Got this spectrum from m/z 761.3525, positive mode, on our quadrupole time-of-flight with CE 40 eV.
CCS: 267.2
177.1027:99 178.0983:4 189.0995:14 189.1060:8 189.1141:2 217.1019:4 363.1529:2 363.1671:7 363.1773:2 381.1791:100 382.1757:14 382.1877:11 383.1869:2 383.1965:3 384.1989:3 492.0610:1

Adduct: [2M+H]+
Neutral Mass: 380.1736
Formula: C22H24N2O4
Precursor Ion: C44H49N4O8+
Fragments: 381.1791 C22H25N2O4+, 177.1027 C10H13N2O+
Groups: amide, lactam, benzene ring
Smiles: CC1(C)Cc2cccc(OCC(=O)Nc3ccccc3N3CCCC3=O)c2O1
